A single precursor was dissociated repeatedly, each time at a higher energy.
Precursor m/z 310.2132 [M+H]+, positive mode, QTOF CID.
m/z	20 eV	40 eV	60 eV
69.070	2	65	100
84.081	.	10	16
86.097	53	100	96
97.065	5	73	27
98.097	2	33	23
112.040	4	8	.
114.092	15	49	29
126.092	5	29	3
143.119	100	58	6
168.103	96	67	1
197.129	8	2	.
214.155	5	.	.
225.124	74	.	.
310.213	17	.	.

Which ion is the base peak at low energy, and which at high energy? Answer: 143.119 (C7H15N2O+) and 69.070 (C5H9+), respectively.
Which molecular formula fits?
C16H27N3O3
In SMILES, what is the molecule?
O=C(CCNC(=O)C1CCCC1)NCC(=O)N1CCCCC1
